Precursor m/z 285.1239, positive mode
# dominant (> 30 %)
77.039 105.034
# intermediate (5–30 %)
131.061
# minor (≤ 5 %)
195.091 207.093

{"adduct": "[M+H]+", "neutral_mass": "284.1161", "formula": "C16H16N2O3", "fragments": "131.061 C8H7N2+, 105.034 C7H5O+, 77.039 C6H5+", "rdbe": "10", "name": "N-[2-(2-methoxyacetamido)phenyl]benzamide", "smiles": "COCC(=O)Nc1ccccc1NC(=O)c1ccccc1", "instrument": "Bruker timsTOF Pro 2", "collision_energy": "40 eV", "ccs": "164.6"}
